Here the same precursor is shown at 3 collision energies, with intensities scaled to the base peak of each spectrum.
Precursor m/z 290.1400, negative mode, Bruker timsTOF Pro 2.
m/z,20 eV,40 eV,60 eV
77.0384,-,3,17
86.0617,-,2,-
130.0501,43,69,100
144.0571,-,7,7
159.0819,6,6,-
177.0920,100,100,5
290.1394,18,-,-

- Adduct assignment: [M-H]-
- Empirical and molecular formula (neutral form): C16H21NO4
- Give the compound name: 4-(3-methyl-3-phenylbutanoyl)morpholine-3-carboxylic acid
- Report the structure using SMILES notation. CC(C)(CC(=O)N1CCOCC1C(=O)O)c1ccccc1
